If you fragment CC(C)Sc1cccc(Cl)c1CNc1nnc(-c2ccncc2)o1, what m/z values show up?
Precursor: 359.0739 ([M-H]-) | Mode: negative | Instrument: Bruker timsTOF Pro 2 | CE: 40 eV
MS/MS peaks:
78.035 29 C5H4N-
118.041 24 C6H4N3-
160.039 999 C7H4N4O-
161.047 526 C7H5N4O-
196.996 68
